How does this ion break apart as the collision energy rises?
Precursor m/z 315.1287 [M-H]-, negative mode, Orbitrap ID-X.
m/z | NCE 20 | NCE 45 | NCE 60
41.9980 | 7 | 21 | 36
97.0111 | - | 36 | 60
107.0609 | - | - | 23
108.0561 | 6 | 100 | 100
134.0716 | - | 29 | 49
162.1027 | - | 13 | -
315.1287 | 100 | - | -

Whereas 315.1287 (C16H19N4OS-) is the most intense fragment under gentle conditions, 108.0561 (C5H6N3-) prevails under harsh ones.
- Composition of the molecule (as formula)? C16H20N4OS
- Elucidated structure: c1c(C)ncnc1NC1CCN(C(=O)c2cc(C)cs2)CC1
